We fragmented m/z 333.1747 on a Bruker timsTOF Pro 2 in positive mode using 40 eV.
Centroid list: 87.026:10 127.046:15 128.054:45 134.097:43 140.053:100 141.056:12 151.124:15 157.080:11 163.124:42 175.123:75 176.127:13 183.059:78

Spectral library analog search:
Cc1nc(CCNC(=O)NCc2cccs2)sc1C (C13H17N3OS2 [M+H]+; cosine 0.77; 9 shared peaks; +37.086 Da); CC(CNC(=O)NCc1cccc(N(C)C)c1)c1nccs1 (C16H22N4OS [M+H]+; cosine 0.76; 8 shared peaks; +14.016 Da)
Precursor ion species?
[M+H]+
Write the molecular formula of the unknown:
C17H24N4OS
Interpreted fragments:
183.059 C8H11N2OS+, 175.123 C11H15N2+, 140.053 C7H10NS+
Translate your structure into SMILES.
Cc1cnc(C(C)CNC(=O)NCc2cccc(N(C)C)c2)s1
Name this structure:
1-{[3-(dimethylamino)phenyl]methyl}-3-[2-(5-methyl-1,3-thiazol-2-yl)propyl]urea
